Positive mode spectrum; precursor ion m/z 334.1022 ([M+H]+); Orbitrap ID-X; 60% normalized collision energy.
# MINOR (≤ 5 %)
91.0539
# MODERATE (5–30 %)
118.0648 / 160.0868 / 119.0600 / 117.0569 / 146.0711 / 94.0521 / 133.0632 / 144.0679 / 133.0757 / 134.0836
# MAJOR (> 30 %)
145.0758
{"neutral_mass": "333.0947", "precursor_ion": "C16H17FN3O2S+", "fragments": "160.0868 C9H10N3+; 145.0758 C9H9N2+; 118.0648 C8H8N+", "formula": "C16H16FN3O2S", "groups": "sulfonamide, benzene ring, pyrrolidine, pyrimidine, aryl fluoride", "smiles": "Cc1cc(S(=O)(=O)N2C3CCC2c2cncnc2C3)ccc1F"}
